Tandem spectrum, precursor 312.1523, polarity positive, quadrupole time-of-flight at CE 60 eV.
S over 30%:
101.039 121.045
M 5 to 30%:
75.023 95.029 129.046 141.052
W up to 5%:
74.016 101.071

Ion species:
[M+H]+
Empirical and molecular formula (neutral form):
C15H19F2N3O2
Any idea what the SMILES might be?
CC(c1cc(F)ccc1F)N(C)CC(=O)N1CCNC(=O)C1
